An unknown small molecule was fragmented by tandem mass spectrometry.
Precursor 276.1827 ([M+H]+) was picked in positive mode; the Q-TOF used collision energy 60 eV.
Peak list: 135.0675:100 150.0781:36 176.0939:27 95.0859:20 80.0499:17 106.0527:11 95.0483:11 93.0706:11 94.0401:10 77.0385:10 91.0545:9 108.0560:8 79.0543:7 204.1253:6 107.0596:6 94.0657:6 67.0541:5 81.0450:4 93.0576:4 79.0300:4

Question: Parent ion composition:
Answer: C14H22N5O+
Question: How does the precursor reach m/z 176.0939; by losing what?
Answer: C6H12O
Question: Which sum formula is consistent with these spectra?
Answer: C14H21N5O
Question: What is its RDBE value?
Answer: 7
Question: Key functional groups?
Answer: methoxy; aniline nitrogen
Question: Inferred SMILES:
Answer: COC1(C)CC(Nc2ccc3nnc(C)n3n2)C1(C)C
